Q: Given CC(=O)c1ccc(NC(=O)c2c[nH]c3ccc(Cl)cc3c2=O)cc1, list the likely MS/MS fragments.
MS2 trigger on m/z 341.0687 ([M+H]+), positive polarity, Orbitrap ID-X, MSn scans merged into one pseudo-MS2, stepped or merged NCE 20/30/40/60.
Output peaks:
**ABUNDANT (over 30%)** 122.999	150.010	206.000	224.011
**LESS ABUNDANT (5 to 30%)** 43.018	72.984	94.065	114.034	136.075	156.055	162.010	178.005	212.045	230.056	323.058
**LOW ABUNDANCE (up to 5%)** 115.041	341.068
